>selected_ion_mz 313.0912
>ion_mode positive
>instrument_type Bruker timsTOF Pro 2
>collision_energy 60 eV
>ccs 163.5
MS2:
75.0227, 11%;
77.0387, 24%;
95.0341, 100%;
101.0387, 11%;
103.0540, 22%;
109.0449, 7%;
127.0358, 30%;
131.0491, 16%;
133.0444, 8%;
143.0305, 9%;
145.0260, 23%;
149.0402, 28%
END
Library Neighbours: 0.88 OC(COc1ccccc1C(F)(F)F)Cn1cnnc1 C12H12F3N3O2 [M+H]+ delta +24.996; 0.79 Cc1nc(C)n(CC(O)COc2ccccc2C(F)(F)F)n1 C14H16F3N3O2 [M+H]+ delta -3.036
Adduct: [M+H]+
Neutral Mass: 312.0834
Formula: C13H11F3N4O2
Diagnostic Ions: 77.0387 = phenyl
Groups: alcohol; nitrile; benzene ring; trifluoromethyl
Smiles: N#Cc1ncn(CC(O)COc2ccccc2C(F)(F)F)n1
Name: 1-{2-hydroxy-3-[2-(trifluoromethyl)phenoxy]propyl}-1H-1,2,4-triazole-3-carbonitrile
